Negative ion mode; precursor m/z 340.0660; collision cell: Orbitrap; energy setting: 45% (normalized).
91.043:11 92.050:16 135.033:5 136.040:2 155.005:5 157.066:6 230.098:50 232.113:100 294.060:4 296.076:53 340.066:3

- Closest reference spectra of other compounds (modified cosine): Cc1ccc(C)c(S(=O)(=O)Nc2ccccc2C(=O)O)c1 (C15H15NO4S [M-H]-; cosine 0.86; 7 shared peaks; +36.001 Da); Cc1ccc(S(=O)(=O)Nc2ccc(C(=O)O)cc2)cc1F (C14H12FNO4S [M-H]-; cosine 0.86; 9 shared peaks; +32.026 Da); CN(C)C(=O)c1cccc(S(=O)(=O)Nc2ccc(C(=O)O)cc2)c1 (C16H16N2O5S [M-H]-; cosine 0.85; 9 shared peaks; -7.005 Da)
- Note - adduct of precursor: [M-H]-
- Exact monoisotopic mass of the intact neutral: 341.0722
- Which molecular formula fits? C18H15NO4S
- Report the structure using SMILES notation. c1cccc(NS(=O)(=O)c2ccc(C)c3ccccc23)c1C(=O)O
- Proposed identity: 2-{[(4-methyl-1-naphthyl)sulfonyl]amino}benzoic acid
